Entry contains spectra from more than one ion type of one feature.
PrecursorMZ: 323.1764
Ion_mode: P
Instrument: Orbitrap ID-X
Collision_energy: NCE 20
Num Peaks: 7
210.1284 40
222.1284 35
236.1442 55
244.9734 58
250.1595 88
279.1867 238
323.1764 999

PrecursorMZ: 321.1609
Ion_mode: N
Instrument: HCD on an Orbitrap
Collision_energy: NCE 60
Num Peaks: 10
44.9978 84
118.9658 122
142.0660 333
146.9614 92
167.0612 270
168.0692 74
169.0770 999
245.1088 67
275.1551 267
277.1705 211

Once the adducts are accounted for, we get 322.1691 from 323.1764 as [M+H]+, 322.1682 from 321.1609 as [M-H]-.
- Determine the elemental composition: C20H22N2O2
- Interpreted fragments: from the [M-H]- precursor, 277.1705 C19H21N2-, 275.1551 C19H19N2-, 169.0770 C11H9N2-, 167.0612 C11H7N2-, 142.0660 C10H8N-
- SMILES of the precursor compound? CCC12C=C(C(=O)O)n3c4c(c5ccccc53)CCN(CCC1)C42
- Structure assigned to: Apovincaminic acid
